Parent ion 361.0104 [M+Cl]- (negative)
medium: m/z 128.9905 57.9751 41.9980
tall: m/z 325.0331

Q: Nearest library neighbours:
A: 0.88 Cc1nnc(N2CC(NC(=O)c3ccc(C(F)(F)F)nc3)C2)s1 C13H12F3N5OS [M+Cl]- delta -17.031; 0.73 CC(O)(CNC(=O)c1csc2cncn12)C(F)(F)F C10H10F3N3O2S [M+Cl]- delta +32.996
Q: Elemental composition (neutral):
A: C13H12ClFN4OS
Q: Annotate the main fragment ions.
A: 325.0331 C13H11ClFN4OS-, 41.9980 CNO-
Q: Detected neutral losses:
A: ClH (hydrogen chloride) to 325.0331
Q: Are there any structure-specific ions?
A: 41.9980 = cyanate
Q: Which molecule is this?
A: 3-Chloro-5-fluoro-N-[1-(5-methyl-1,3,4-thiadiazol-2-yl)azetidin-3-yl]benzamide
Q: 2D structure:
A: Cc1nnc(N2CC(NC(=O)c3cc(F)cc(Cl)c3)C2)s1
Q: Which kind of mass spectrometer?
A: Orbitrap ID-X
Q: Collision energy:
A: merged NCE 15/20/60
